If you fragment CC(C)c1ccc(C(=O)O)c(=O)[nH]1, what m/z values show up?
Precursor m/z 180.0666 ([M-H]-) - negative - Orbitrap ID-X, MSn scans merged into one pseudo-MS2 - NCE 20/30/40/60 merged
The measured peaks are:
1) x=40.0191 | i=3
2) x=41.0031 | i=7
3) x=41.9983 | i=10
4) x=66.0348 | i=15
5) x=94.0297 | i=79
6) x=107.0376 | i=11
7) x=108.0454 | i=52
8) x=120.0453 | i=4
9) x=134.0610 | i=6
10) x=136.0766 | i=100
11) x=180.0663 | i=19
